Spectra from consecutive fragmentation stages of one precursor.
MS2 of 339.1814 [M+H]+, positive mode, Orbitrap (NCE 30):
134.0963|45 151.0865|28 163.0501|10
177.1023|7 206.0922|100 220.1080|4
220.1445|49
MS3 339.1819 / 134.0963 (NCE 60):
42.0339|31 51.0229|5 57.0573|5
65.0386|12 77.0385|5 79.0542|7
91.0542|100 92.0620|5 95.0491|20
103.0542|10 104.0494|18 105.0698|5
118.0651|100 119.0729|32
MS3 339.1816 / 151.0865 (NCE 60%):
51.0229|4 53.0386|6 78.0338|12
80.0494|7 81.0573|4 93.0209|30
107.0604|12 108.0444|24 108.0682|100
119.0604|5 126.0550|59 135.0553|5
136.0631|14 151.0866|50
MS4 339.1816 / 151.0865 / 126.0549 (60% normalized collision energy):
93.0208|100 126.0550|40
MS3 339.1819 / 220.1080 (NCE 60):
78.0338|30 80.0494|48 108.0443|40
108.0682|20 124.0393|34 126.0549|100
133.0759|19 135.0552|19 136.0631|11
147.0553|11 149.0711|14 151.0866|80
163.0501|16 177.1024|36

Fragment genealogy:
C19H23N4O2+, minus C10H11N3O2 gives C9H12N+
C19H23N4O2+, minus C8H9N gives C11H14N3O2+
1. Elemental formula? C19H22N4O2
2. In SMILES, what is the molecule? CNC(=O)c1ccc(C(=O)N2CCN(C)CC2c2ccccc2)cn1
3. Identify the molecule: N-methyl-5-(4-methyl-2-phenylpiperazine-1-carbonyl)pyridine-2-carboxamide
